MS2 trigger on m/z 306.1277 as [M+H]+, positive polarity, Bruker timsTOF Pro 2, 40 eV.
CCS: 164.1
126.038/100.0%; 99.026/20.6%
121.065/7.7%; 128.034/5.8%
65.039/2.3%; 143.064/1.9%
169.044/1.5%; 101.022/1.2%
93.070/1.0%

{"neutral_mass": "305.1198", "formula": "C15H19N3O2S", "smiles": "CCc1cnc(CNC(=O)NCCc2ccc(O)cc2)s1"}
